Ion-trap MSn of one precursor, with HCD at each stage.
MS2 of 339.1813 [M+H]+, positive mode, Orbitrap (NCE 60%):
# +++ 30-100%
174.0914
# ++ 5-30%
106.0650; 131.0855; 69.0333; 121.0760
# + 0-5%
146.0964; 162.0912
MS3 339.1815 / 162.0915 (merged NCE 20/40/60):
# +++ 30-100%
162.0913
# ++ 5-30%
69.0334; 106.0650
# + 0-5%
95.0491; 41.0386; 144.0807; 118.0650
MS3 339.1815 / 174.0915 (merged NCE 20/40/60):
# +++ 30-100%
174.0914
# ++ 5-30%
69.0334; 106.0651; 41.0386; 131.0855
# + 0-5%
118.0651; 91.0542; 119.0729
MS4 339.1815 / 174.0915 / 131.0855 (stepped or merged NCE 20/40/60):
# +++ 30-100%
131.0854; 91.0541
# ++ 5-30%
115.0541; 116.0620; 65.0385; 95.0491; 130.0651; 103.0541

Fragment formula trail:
C19H23N4O2+, minus C9H11N3O gives C10H12NO+
C19H23N4O2+, minus C8H11N3O gives C11H12NO+, minus CHNO gives C10H11+
What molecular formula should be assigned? C19H22N4O2
Structure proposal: O=C(NCc1ccc(N2CCCC2=O)cc1)C1CCn2cncc2C1
Q: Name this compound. N-{[4-(2-oxopyrrolidin-1-yl)phenyl]methyl}-5H,6H,7H,8H-imidazo[1,5-a]pyridine-7-carboxamide
